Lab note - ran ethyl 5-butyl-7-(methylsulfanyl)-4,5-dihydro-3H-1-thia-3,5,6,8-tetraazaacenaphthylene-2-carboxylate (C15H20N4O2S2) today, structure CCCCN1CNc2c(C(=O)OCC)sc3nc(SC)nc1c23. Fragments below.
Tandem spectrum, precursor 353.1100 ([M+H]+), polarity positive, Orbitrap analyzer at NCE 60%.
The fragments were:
| mass | Intensity (%) | label |
| :-: | :-: | :-: |
| 55.0543 | 17 | C4H7+ |
| 57.0699 | 18 | C4H9+ |
| 150.0122 | 50 |  |
| 175.0075 | 22 |  |
| 178.0072 | 46 |  |
| 189.0231 | 15 |  |
| 194.9922 | 14 |  |
| 203.0025 | 41 |  |
| 206.0750 | 15 |  |
| 223.0111 | 49 | C8H7N4S2+ |
| 225.0268 | 20 | C8H9N4S2+ |
| 231.0338 | 17 | C10H7N4OS+ |
| 237.0266 | 29 | C9H9N4S2+ |
| 249.0263 | 21 | C10H9N4S2+ |
| 251.0057 | 100 | C9H7N4OS2+ |
| 253.0214 | 16 | C9H9N4OS2+ |
| 264.0135 | 56 |  |
| 265.0214 | 75 | C10H9N4OS2+ |
| 277.0215 | 15 | C11H9N4OS2+ |
| 307.0685 | 40 | C13H15N4OS2+ |
